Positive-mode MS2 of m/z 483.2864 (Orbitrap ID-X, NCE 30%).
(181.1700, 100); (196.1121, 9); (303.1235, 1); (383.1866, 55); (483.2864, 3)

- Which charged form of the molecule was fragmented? [M+H]+
- Determine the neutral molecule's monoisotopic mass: 482.2794
- Formula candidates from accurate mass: C29H34N6O (-0.6 ppm), C25H45ClF2O2S (-1.2 ppm), C17H38N8O8 (-4.4 ppm); 60 CHNOPSFCl formulas within 5 ppm
- Which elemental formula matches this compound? C29H34N6O
- What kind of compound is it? Diphenylethers
- Structural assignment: CN1CCN(C2CCC(n3cc(-c4ccc(Oc5ccccc5)cc4)c4c(N)ncnc43)CC2)CC1
